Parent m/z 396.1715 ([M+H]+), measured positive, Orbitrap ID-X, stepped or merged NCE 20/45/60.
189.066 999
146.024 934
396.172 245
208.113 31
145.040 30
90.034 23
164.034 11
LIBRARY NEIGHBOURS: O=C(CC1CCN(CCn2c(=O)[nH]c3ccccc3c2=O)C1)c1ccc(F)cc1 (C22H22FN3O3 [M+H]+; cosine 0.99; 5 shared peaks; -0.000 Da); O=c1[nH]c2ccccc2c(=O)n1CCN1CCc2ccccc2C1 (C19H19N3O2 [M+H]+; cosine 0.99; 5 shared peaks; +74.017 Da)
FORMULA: C22H22FN3O3
PRECURSOR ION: C22H23FN3O3+
FRAGMENTS: 208.113 C12H15FNO+; 189.066 C10H9N2O2+; 146.024 C8H4NO2+
CLASS: Organooxygen compounds / Carbonyl compounds
SMILES: C1CN(CCn2c(=O)[nH]c3ccccc3c2=O)CCC1C(=O)c1ccc(F)cc1
NAME: Ketanserin
